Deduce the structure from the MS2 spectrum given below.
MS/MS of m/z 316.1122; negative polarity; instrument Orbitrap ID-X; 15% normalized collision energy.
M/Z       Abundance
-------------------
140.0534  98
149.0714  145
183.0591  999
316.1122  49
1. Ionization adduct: [M-H]-
2. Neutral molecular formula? C16H19N3O2S
3. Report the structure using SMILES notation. CCc1c(C)sc(NC(=O)Nc2ccc(C)cc2)c1C(N)=O
